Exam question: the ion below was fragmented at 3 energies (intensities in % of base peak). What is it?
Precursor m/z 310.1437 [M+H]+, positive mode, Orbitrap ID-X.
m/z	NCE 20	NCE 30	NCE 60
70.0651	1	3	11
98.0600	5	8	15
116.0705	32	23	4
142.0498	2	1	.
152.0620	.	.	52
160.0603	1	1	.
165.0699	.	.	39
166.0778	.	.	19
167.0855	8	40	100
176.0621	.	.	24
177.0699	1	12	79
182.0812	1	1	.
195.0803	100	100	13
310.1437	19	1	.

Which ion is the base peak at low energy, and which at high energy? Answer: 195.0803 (C14H11O+) and 167.0855 (C13H11+), respectively.
Q: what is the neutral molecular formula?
C19H19NO3
Structure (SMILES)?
O=C(O)C1CCN(C(=O)C2CC2c2ccc3ccccc3c2)C1
